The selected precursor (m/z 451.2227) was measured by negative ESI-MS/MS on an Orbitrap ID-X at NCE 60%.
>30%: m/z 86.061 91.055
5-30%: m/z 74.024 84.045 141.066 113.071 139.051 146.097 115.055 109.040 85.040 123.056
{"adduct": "[M-H]-", "formula": "C26H32N2O5", "fragments": "91.055 C7H7-; 86.061 C4H8NO-; 74.024 C2H4NO2-", "rdbe": "12", "class": "Organic acids and derivatives > Peptidomimetics > Peptoid-peptide hybrids", "smiles": "CCOC(=O)C(CCc1ccccc1)NC(C)C(=O)N(CC(=O)O)C1Cc2ccccc2C1", "name": "Delapril"}
